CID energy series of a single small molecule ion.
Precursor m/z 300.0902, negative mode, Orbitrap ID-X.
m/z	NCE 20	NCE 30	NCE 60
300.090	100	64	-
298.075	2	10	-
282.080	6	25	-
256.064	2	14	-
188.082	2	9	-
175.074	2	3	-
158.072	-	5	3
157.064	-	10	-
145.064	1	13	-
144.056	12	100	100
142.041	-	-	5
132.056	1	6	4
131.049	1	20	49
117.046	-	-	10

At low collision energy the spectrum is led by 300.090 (C16H15ClN3O-); at high energy, 144.056 (C8H6N3-) takes over.
{"adduct": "[M-H]-", "fragments": "282.080 C16H13ClN3-, 256.064 C14H11ClN3-, 145.064 C8H7N3-, 144.056 C8H6N3-", "formula": "C16H16ClN3O", "smiles": "OCCNc1nc2ccccc2n1Cc1cccc(Cl)c1"}
